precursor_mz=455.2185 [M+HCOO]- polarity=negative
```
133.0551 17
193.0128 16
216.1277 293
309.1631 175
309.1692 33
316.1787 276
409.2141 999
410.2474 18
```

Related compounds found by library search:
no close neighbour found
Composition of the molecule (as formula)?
C24H30N2O4
Which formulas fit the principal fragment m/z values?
409.2141 C24H29N2O4-; 216.1277 C13H16N2O-
Annotation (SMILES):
c1cc(COc2ccccc2)ccc1C(=O)NC1CCN(C(=O)OC(C)(C)C)CC1
Identity:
tert-butyl 4-[4-(phenoxymethyl)benzamido]piperidine-1-carboxylate
Instrument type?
Bruker timsTOF Pro 2
Which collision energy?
stepped 20/40/60 eV
Collision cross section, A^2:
228.3
